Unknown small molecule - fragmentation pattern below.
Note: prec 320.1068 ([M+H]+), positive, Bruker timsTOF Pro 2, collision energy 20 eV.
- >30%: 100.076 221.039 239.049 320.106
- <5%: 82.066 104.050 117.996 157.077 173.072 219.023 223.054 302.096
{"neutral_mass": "319.0991", "precursor_ion": "C15H18N3O3S+", "fragments": "221.039 C10H9N2O2S+, 157.077 C10H9N2+, 100.076 C5H10NO+", "formula": "C15H17N3O3S", "rdbe": "9", "groups": "alcohol; sulfonamide; benzene ring; pyrrolidine; pyrimidine", "smiles": "O=S(=O)(c1cnc(-c2ccccc2)nc1)N1CCCC1CO"}
